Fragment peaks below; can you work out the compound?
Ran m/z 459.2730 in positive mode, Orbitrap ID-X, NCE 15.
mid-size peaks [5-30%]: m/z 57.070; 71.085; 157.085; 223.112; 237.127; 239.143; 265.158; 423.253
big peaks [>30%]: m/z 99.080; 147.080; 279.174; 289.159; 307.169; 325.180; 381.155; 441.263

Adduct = [M+H]+
Formula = C27H38O6
Name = prednisolone tebutate
Smiles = OC1CC2(C)C(CCC2(O)C(=O)COC(=O)CC(C)(C)C)C2CCC3=CC(=O)C=CC3(C)C12
